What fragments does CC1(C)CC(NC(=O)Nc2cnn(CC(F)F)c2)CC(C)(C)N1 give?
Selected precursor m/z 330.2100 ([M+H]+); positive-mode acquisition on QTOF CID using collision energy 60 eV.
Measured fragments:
large (> 30 %) at m/z 84.081 [C5H10N+], 81.070 [C6H9+].
medium (5–30 %) at m/z 174.048 [C6H6F2N3O+], 79.055, 95.086 [C7H11+], 123.117 [C9H15+], 146.053 [C5H6F2N3+], 92.031.
small (≤ 5 %) at m/z 93.071, 77.039, 82.065 [C5H8N+].
Collision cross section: 178.8
